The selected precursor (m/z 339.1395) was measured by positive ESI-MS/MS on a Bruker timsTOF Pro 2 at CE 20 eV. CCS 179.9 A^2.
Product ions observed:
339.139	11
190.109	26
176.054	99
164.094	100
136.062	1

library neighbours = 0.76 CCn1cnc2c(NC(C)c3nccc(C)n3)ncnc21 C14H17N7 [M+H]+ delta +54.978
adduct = [M+H]+
neutral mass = 338.1314
formula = C17H18N6S
name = N-[1-(1,3-benzothiazol-2-yl)propan-2-yl]-9-ethyl-9H-purin-6-amine
smiles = CCn1cnc2c(NC(C)Cc3nc4ccccc4s3)ncnc21
